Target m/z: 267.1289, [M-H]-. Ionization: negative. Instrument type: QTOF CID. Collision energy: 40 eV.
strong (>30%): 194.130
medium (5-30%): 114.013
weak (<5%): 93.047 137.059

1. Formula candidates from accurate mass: C13H26Cl2O (+0.4 ppm), C12H20N4OS (+1.5 ppm), C9H21FN4O2S (-2.8 ppm), C11H22ClFN2O2 (+3.0 ppm), C14H21ClN2O (+7.2 ppm); 17 CHNOPSFCl formulas within 10 ppm
2. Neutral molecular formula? C12H20N4OS
3. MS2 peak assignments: 114.013 C3H4N3S-; 93.047 C5H5N2-
4. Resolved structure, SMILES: Cc1nsc(NC2CCC(=O)NC2C(C)(C)C)n1
